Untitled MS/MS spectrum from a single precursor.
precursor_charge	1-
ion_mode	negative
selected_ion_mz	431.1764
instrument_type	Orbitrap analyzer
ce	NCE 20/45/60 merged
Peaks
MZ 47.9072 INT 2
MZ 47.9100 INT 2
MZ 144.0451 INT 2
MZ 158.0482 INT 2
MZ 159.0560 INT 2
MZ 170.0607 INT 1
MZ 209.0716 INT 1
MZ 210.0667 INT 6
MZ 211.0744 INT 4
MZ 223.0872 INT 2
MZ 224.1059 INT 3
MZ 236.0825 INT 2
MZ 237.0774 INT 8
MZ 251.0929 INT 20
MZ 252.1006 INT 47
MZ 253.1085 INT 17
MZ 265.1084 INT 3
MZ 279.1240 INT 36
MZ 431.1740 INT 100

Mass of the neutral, [M-H]- basis: 431.1764 + 1.0073 = 432.1837 Da
Filtering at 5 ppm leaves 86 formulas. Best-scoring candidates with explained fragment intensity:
C21H25F5N2O2 +0.1 ppm, 98%
C20H26FN6O2P -0.5 ppm, 98%
C19H22F2N8O2 +0.7 ppm, 98%
C21H28N4O4S +1.3 ppm, 98%
In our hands C21H28N4O4S and C21H25F5N2O2 covered the product ions equally; we went with C21H28N4O4S (+1.3 ppm, RDBE 10).
Here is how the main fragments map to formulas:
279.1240 C16H15N4O-, loss of C5H12O3S
253.1085 C14H13N4O-, loss of C7H14O3S
251.0929 C14H11N4O-, loss of C7H16O3S
The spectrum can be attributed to RIP2 kinase inhibitor 2, C21H28N4O4S, COCCOc1cc2nccc(Nc3n[nH]c(C)c3C)c2cc1S(=O)(=O)C(C)(C)C.
